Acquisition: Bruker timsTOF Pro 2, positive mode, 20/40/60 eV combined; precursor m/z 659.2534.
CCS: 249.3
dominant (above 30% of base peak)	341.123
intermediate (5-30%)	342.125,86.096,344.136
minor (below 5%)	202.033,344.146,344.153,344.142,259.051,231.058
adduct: [2M+Na]+
formula: C15H18N4O4
smiles: C1CC1c1noc(C2C(C)OCCN2C(=O)c2cc(C)no2)n1
